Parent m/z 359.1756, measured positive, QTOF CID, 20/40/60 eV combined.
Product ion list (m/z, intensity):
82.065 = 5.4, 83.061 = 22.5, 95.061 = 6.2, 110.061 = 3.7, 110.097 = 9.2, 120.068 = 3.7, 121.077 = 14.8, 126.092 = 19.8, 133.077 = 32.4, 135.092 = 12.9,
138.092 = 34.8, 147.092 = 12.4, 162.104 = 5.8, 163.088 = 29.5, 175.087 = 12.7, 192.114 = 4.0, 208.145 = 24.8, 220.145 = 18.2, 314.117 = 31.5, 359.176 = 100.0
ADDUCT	[M+H]+
CANDIDATE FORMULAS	C20H26ClF3 (+2.3 ppm), C15H26N4O4S (+2.4 ppm), C16H27FN4S2 (+6.2 ppm), C21H21F3N2 (+7.4 ppm), C15H23FN4O5 (+8.6 ppm); 66 CHNOPSFCl formulas within 10 ppm
FORMULA	C15H26N4O4S
FRAGMENTS	314.117 C13H20N3O4S+; 208.145 C11H18N3O+; 163.088 C9H11N2O+; 138.092 C8H12NO+; 133.077 C8H9N2+
NAME	N-{[(2S,3R)-1-ethyl-2-(1-methyl-1H-imidazol-2-yl)-6-oxopiperidin-3-yl]methyl}-2-methoxyethane-1-sulfonamide
SMILES	CCN1C(=O)CCC(CNS(=O)(=O)CCOC)C1c1nccn1C
